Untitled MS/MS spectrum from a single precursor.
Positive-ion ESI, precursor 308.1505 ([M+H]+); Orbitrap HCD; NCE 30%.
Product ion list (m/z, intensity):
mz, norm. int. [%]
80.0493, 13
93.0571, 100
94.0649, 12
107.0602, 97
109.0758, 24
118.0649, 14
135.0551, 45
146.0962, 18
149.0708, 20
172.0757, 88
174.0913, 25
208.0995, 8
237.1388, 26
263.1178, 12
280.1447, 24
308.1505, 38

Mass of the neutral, [M+H]+ basis: 308.1505 - 1.0073 = 307.1432 Da
12 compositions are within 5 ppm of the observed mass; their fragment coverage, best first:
C17H17N5O -0.3 ppm, 100%
C14H18FN5O2 -4.0 ppm, 100%
C9H19ClFN9 -1.2 ppm, 82%
C12H17F4N5 +4.0 ppm, 58%
C16H21NO5 +4.1 ppm, 51%
Parsimony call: C17H17N5O (-0.3 ppm, RDBE 12) beats C14H18FN5O2, which covers the fragments equally but needs more heteroatom kinds.
Breaking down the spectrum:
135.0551 C7H7N2O+, loss of C10H11N3
109.0758 C6H9N2+, loss of C11H9N3O
107.0602 C6H7N2+, loss of C11H11N3O
93.0571 C6H7N+, loss of C11H11N4O
80.0493 C5H6N+, loss of C12H12N4O
Our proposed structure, CCc1ccc(-n2cc(C(=O)NCc3ccncc3)nn2)cc1, matches the formula C17H17N5O.
